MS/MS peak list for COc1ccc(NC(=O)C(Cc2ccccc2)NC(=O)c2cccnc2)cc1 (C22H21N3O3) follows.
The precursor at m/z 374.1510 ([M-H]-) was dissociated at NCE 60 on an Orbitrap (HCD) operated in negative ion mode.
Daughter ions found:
237.0786:421 / 236.0708:80 / 212.0579:26 / 196.0759:45 / 177.0660:86 / 162.0426:93 / 134.0239:1000 / 132.0320:39 / 122.0603:26 / 121.0399:162 / 118.0291:22 / 107.0369:425 / 106.0291:24 / 41.9979:848
